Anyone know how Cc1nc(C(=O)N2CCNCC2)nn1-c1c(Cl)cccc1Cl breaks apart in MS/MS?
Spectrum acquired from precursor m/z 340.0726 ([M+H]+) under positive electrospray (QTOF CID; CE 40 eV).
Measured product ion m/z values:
#M/Z, RA [%]
132.9609, 2
172.9677, 6
184.9674, 23
185.9870, 2
212.9624, 7
253.0047, 46
253.9889, 100
297.0313, 20
323.0475, 3
340.0732, 2
